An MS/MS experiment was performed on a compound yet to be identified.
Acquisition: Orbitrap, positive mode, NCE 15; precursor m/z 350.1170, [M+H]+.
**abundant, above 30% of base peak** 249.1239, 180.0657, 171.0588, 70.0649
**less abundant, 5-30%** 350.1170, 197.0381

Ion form [M+H]+; neutral M computed as 350.1170 - 1.0073 = 349.1097.
Only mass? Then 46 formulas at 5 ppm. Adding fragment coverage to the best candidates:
C16H19N3O4S +0.3 ppm, 100%
C11H20ClN7O2S +2.7 ppm, 100%
C13H20FN3O5S -3.0 ppm, 100%
C10H20N7O3PS +3.2 ppm, 100%
Rather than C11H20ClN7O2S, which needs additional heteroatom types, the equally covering C16H19N3O4S is selected (+0.3 ppm, RDBE 9).
Sub-formulas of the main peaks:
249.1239 C13H17N2O3+, loss of C3H3NOS
197.0381 C8H9N2O2S+, loss of C8H11NO2
180.0657 C9H10NO3+, loss of C7H10N2OS
171.0588 C7H11N2OS+, loss of C9H9NO3
70.0649 C4H8N+, loss of C12H12N2O4S; pyrrolinium (proline/pyrrolidine immonium)
The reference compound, COc1cc(NC(=O)N2CCC(Oc3nccs3)C2)cc(OC)c1, has the formula C16H19N3O4S.
